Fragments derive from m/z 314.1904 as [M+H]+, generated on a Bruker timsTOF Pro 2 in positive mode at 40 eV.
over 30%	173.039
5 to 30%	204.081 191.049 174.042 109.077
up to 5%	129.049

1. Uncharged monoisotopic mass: 313.1824
2. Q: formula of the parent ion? C15H28N3O2S+
3. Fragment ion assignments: 129.049 C5H9N2S+, 109.077 C6H9N2+
4. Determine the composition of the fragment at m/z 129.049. C5H9N2S+
5. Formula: C15H27N3O2S
6. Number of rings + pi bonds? 4
7. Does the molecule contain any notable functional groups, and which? sulfonamide; imidazole
8. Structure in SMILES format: CCn1cc(S(=O)(=O)N(C)C2CCC(C)(C)CC2)nc1C
